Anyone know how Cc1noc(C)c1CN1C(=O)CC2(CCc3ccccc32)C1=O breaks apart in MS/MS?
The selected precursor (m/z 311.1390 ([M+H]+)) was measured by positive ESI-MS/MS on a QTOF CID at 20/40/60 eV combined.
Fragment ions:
    m/z (Th)       height        label
======================================
     311.139          100  C18H19N2O3+
     110.061           26      C6H8NO+
     186.092           16    C12H12NO+
     129.070           13       C10H9+
     128.063            9       C10H8+
     157.065            7      C11H9O+
     127.055            4       C10H7+
     143.086            3      C11H11+
     115.055            3        C9H7+
     111.056            2     C5H7N2O+
CCS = 172.4
